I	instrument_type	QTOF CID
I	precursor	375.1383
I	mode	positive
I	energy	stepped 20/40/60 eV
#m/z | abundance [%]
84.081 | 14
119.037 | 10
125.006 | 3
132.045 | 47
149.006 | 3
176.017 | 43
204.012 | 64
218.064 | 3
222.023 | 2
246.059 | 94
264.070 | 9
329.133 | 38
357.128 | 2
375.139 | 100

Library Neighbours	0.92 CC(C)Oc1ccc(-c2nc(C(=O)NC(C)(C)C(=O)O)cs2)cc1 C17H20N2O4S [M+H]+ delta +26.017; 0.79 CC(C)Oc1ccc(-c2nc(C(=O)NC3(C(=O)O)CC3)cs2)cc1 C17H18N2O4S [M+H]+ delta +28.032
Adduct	[M+H]+
Formula	C19H22N2O4S
Fragments	329.133 C18H21N2O2S+, 246.059 C13H12NO2S+, 204.012 C10H6NO2S+, 176.017 C9H6NOS+, 84.081 C5H10N+
Diagnostic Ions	84.081 = tetrahydropyridinium (piperidine type)
Smiles	CC(C)Oc1ccc(-c2nc(C(=O)N3CCCCC3C(=O)O)cs2)cc1
Name	1-{2-[4-(propan-2-yloxy)phenyl]-1,3-thiazole-4-carbonyl}piperidine-2-carboxylic acid
